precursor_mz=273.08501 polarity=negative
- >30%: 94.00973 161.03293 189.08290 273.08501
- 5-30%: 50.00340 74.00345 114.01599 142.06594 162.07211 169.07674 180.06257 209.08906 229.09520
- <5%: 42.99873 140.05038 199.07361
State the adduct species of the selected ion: [M-H]-
Calculate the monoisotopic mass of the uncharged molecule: 274.0929
Formulas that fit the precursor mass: C10H18N4OS2 (+0.3 ppm), C12H13F3N2O2 (-2.3 ppm), C9H14N4O6 (+3.5 ppm), C14H17ClF2O (-4.8 ppm); 15 CHNOPSFCl formulas within 5 ppm
What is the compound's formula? C12H13F3N2O2
Identify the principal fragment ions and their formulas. 229.09520 C11H12F3N2-, 209.08906 C11H11F2N2-, 189.08290 C11H10FN2-, 180.06257 C10H8F2N-, 169.07674 C11H9N2-, 161.03293 C6H4F3N2-, 142.06594 C10H8N-, 74.00345 C5N-
Detected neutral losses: CO2 (carbon dioxide) to 229.09520
Unsaturation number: 6
Compound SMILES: O=C(O)C1CCN(c2ccc(C(F)(F)F)cn2)CC1
Which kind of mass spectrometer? Orbitrap ID-X, MSn scans merged into one pseudo-MS2
Which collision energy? stepped or merged NCE 20/30/40/60
